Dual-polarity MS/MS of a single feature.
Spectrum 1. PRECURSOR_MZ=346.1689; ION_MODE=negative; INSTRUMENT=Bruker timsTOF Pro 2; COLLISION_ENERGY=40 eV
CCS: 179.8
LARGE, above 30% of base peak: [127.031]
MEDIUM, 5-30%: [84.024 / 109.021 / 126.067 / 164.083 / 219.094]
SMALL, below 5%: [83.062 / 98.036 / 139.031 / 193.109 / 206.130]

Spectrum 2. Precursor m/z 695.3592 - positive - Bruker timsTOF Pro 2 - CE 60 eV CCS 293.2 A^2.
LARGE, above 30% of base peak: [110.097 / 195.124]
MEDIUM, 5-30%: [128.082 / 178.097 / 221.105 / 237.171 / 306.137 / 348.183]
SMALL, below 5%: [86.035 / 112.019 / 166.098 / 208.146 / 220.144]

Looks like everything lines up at 347.1762 from 346.1689 as [M-H]-, 347.1760 from 695.3592 as [2M+H]+ neutral.
1. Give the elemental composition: C17H22FN5O2
2. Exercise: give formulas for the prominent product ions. from the [M-H]- precursor, 219.094 C12H12FN2O-; 164.083 C8H10N3O-; 127.031 C5H4FN2O-; 126.067 C5H8N3O-; 84.024 C4H3FN-
3. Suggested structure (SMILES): C1(C2CC2)CCN(C(=O)c2cc(F)c[nH]2)C1c1n[nH]c(=O)n1C(C)C
